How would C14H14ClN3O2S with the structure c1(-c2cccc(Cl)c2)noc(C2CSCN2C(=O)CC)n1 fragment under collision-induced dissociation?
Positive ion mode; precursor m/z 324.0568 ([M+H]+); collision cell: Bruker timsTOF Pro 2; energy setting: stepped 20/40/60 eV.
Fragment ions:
88.0227	1.00 = C3H6NS+
111.0005	0.11 = C4H3N2S+
144.0482	0.04 = C6H10NOS+
153.0222	0.26 = C7H6ClN2+
181.0172	0.21 = C8H6ClN2O+
268.0313	0.42 = C11H11ClN3OS+
324.0574	0.06 = C14H15ClN3O2S+
CCS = 172.2
